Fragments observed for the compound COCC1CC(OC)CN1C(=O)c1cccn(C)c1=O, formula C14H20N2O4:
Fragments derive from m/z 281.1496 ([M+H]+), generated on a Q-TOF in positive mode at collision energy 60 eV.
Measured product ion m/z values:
136.0398, 100 = C7H6NO2+; 108.0447, 48 = C6H6NO+; 78.0346, 44 = C5H4N+; 80.0503, 24 = C5H6N+; 106.0295, 7 = C6H4NO+
